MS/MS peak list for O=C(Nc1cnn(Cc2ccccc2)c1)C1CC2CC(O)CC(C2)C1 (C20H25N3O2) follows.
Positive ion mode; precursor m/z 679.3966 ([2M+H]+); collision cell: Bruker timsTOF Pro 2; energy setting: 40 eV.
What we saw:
+++ >30%: 340.202
++ 5-30%: 322.191
+ <5%: 91.054
CCS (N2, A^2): 276.0
